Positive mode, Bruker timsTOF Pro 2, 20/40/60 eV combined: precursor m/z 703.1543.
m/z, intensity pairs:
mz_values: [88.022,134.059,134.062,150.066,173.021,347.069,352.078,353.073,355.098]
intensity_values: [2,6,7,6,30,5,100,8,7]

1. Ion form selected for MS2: [2M+H]+
2. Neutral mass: 351.0718
3. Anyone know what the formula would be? C17H12F3NO4
4. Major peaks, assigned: 173.021 C8H4F3O+, 134.059 C8H8NO+
5. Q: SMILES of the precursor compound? FC(F)(F)c1cccc(C(=O)N2CC(C(=O)O)Oc3ccccc32)c1
